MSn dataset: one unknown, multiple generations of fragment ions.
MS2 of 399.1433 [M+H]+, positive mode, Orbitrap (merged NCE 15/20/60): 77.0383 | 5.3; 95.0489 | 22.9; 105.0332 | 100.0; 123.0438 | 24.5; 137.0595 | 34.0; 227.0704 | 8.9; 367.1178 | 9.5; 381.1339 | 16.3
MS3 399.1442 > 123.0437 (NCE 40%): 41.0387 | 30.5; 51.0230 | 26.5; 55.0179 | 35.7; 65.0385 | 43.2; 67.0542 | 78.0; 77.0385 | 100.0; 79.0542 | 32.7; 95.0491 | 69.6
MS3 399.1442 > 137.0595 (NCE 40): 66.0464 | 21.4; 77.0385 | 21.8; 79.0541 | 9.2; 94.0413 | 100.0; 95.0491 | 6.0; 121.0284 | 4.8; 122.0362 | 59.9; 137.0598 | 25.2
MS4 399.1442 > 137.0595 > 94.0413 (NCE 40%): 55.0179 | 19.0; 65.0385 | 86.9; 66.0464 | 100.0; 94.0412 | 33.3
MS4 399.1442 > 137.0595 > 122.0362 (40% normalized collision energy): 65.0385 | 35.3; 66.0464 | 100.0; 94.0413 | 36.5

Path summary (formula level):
C22H23O7+ -(C15H16O5)-> C7H7O2+
C22H23O7+ -(C14H14O5)-> C8H9O2+ -(C2H3O)-> C6H6O+
C22H23O7+ -(C14H14O5)-> C8H9O2+ -(CH3)-> C7H6O2+
Q: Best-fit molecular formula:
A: C22H22O7
Q: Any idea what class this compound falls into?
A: Benzoic acids and derivatives
Q: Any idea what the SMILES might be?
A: COC1C=C(COC(=O)c2ccccc2)C(O)C(OC(=O)c2ccccc2)C1O
